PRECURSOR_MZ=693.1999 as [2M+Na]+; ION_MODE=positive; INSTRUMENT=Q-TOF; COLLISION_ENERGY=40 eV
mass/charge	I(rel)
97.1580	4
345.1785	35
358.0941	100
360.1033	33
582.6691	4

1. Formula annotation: C16H18ClN3O3
2. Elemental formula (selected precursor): C32H36Cl2N6NaO6+
